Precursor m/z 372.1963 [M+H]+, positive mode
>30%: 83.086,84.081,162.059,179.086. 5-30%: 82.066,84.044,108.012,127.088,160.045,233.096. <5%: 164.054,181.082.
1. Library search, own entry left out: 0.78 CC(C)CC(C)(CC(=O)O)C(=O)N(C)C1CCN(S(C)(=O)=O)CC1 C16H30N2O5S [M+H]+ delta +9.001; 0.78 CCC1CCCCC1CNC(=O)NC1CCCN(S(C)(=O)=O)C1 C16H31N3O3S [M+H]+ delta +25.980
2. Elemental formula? C17H29N3O4S
3. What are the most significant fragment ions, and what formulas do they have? 162.059 C6H12NO2S+, 84.081 C5H10N+, 83.086 C6H11+
4. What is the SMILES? C1CN(S(C)(=O)=O)CC1CNC(=O)C1CN(C(=O)C2CCCCC2)C1
5. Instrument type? Bruker timsTOF Pro 2
6. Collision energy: 60 eV
7. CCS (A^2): 183.6
